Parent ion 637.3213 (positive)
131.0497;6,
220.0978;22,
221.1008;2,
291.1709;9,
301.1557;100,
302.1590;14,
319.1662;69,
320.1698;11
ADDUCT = [2M+H]+
FORMULA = C17H22N2O4
FRAGMENTS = 319.1662 C17H23N2O4+, 301.1557 C17H21N2O3+, 291.1709 C16H23N2O3+, 220.0978 C12H14NO3+, 131.0497 C9H7O+
GROUPS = carboxylic acid; amide; lactam; benzene ring; piperazine
SMILES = CC(C)C1C(=O)NCCN1C(=O)CCc1ccc(C(=O)O)cc1
NAME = 4-{3-oxo-3-[3-oxo-2-(propan-2-yl)piperazin-1-yl]propyl}benzoic acid
INSTRUMENT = Bruker timsTOF Pro 2
COLLISION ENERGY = stepped 20/40/60 eV
CCS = 238.3
